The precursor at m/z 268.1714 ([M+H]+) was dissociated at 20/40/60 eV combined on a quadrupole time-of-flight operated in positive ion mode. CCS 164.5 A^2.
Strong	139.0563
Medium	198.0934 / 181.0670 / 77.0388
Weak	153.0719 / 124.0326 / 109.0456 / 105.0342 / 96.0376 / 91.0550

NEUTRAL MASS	267.1635
FORMULA	C15H22FNO2
RDBE	5
NAME	3-(3-fluoro-4-methoxyphenyl)-N-(2-methylbutan-2-yl)propanamide
SMILES	CCC(C)(C)NC(=O)CCc1ccc(OC)c(F)c1
